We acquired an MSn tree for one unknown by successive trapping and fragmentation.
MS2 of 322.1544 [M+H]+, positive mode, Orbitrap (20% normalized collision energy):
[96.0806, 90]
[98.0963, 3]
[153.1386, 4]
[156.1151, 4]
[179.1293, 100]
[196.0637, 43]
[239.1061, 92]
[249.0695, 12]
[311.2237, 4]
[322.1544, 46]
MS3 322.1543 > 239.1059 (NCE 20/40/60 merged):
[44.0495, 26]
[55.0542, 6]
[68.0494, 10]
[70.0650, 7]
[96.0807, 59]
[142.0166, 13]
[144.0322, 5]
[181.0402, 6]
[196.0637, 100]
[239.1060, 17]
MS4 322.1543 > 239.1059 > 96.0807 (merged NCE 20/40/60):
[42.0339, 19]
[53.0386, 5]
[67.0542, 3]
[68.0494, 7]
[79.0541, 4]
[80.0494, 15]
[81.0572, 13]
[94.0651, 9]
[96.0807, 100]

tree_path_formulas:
C14H21ClN7+ -(C3H5N3)-> C11H16ClN4+ -(C5H6ClN3)-> C6H10N+
Question: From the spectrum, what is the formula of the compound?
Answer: C14H20ClN7
Question: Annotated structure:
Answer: CN(c1ncc(Cl)cn1)C1CCN(Cc2ncnn2C)CC1
